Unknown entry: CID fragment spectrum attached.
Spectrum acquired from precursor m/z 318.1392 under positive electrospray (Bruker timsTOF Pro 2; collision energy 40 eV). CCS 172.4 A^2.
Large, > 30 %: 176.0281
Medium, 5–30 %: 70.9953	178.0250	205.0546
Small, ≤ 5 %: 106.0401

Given [M+H]+, one obtains M = 318.1392 - 1.0073 = 317.1319 Da.
Taking C15H19N5OS from the 39 candidates at 10 ppm (+2.8 ppm error, RDBE 9).
Identify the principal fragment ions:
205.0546 C9H9N4S+, loss of C6H11NO
176.0281 C8H6N3S+, loss of C7H14N2O
Observed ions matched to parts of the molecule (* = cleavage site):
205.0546 *CN(*)Cc1csc(-c2ncccn2)n1
176.0281 *Cc1csc(-c2ncccn2)n1
What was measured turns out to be NC(=O)CN(Cc1csc(-c2ncccn2)n1)C1CCCC1, i.e. C15H19N5OS.
